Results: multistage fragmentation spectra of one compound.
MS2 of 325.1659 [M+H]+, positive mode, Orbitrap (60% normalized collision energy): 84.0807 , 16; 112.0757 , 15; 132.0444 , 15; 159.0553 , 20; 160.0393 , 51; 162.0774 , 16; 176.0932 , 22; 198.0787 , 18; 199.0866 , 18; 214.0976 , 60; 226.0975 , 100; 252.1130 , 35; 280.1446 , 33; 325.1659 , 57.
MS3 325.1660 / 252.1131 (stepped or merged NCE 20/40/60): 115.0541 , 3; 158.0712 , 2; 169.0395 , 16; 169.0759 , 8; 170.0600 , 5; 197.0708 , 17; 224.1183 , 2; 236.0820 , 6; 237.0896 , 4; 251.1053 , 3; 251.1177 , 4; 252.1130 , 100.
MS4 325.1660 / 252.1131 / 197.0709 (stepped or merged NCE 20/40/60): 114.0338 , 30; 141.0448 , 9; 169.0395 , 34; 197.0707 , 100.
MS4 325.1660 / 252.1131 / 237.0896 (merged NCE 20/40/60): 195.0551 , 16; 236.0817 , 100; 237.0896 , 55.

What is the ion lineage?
C18H21N4O2+, minus C3H7NO gives C15H14N3O+, minus C3H5N gives C12H9N2O+
C18H21N4O2+, minus C3H7NO gives C15H14N3O+, minus CH3 gives C14H11N3O+
{"formula": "C18H20N4O2", "smiles": "CCc1nc(N2CCC(C(N)=O)CC2)c2oc3ccccc3c2n1"}
